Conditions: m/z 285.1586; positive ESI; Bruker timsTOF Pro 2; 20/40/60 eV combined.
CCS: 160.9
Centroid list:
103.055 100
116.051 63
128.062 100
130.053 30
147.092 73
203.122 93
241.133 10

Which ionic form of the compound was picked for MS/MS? [M+H-CH3OH]+
What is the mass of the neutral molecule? 316.1787
What's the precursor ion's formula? C17H21N2O2+
Fragment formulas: 241.133 C15H17N2O+, 147.092 C9H11N2+, 130.053 C8H6N2+, 128.062 C10H8+, 116.051 C8H6N+, 103.055 C8H7+
m/z 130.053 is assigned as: C8H6N2+
Which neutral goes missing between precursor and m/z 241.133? C2H4O
Predicted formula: C18H24N2O3
Anyone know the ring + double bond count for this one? 8
Notes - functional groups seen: alcohol; methoxy; aniline nitrogen; benzene ring; piperidine; furan
Proposed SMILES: c1(CNc2ccccc2N2CCC(O)CC2)ccc(COC)o1
